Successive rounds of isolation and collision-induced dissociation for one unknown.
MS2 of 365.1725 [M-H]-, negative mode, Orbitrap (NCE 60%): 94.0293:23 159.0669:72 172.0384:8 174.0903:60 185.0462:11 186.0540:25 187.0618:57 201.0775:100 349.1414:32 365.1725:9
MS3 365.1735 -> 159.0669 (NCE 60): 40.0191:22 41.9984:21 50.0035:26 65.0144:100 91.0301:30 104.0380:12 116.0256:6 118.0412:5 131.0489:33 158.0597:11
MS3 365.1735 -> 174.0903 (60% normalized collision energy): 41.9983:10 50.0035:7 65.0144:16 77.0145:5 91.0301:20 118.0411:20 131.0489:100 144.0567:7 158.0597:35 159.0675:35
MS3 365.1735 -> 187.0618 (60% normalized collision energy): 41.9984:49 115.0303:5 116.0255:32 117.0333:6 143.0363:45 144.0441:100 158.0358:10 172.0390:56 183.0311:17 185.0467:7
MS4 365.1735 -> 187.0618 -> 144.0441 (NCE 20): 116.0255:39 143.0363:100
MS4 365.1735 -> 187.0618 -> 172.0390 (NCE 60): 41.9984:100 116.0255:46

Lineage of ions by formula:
C19H21N6O2- -(C11H14N2O2)-> C8H7N4-
C19H21N6O2- -(C10H11N2O2)-> C9H10N4-
C19H21N6O2- -(C10H14N2O)-> C9H7N4O- -(C2H3O)-> C7H4N4-
C19H21N6O2- -(C10H14N2O)-> C9H7N4O- -(CH3)-> C8H4N4O-
{"formula": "C19H22N6O2", "smiles": "CN(C)c1nc2ccc(NC(=O)c3cncc(N4CCOCC4)c3)cc2[nH]1", "name": "N-[2-(dimethylamino)-1H-1,3-benzodiazol-5-yl]-5-(morpholin-4-yl)pyridine-3-carboxamide"}
